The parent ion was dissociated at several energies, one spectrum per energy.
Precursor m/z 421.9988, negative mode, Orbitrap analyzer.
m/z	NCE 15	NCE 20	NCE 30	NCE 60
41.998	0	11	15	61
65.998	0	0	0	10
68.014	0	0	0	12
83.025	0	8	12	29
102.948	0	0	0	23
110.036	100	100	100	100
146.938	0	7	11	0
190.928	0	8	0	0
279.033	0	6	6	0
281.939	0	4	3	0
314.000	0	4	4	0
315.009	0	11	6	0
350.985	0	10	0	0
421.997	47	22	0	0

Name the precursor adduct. [M-H]-. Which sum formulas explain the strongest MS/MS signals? 110.036 C4H4N3O-, 41.998 CNO-. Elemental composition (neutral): C17H12Cl3N5O2. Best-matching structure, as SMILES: NC(=O)c1nnn(Cc2cc(Cl)c(C(=O)c3ccc(Cl)cc3)c(Cl)c2)c1N. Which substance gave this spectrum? Carboxyamidotriazole.
